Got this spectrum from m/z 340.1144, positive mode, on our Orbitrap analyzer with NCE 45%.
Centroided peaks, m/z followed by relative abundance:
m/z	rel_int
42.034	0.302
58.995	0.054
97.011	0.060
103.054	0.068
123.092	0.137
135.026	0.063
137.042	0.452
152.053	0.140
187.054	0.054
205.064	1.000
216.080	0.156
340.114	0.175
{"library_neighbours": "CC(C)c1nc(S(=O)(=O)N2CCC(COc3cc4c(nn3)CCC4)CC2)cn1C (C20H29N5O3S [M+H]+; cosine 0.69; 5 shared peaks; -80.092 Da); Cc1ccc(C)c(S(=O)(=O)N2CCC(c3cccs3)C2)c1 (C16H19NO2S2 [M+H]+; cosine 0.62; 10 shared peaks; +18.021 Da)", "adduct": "[M+H]+", "neutral_mass": "339.1075", "formula": "C15H21N3O2S2", "precursor_ion": "C15H22N3O2S2+", "groups": "sulfonamide, pyrrolidine, thiophene, imidazole", "smiles": "CC(C)c1nc(S(=O)(=O)N2CCC(c3ccsc3)C2)cn1C"}
